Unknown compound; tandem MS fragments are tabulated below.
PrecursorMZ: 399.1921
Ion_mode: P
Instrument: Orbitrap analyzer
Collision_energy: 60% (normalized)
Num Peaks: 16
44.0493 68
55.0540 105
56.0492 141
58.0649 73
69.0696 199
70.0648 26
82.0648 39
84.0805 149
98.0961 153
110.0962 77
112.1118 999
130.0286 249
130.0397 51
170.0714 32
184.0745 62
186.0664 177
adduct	[M+H]+
formula	C23H22N6O
smiles	N#Cc1ccc(-c2nc(-c3ccc4c(c3)ncn4CCN3CCCCC3)no2)cc1
name	4-(3-{1-[2-(PIPERIDIN-1-YL)ETHYL]-1H-1,3-BENZODIAZOL-5-YL}-1,2,4-OXADIAZOL-5-YL)BENZONITRILE
